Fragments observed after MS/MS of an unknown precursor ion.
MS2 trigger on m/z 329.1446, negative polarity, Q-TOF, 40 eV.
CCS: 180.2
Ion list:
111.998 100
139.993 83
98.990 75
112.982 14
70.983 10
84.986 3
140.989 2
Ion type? [M-H]-. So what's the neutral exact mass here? 330.1514. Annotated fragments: 139.993 C4H2N3OS-, 111.998 C3H2N3S-, 98.990 C4H3OS-. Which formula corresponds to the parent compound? C17H22N4OS. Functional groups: amide, thioether, benzene ring, piperidine. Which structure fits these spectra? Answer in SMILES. Cc1ccc(CC2CCCN(C(=O)CSc3nnc[nH]3)C2)cc1.
